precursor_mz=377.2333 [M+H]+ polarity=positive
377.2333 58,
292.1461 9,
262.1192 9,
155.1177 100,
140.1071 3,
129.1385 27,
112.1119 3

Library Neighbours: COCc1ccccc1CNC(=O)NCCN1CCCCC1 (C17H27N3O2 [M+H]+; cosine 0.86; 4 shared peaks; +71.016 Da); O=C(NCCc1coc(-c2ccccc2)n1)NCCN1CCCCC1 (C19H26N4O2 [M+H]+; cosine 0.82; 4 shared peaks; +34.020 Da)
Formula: C20H29FN4O2
Fragments: 292.1461 C15H19FN3O2+; 155.1177 C8H15N2O+; 129.1385 C7H17N2+
Neutral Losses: C5H11N (piperidine) to 292.1461
Smiles: O=C(NCCN1CCCCC1)NC1CCN(C(=O)c2ccccc2F)CC1
Instrument: Orbitrap ID-X
Collision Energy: NCE 20%
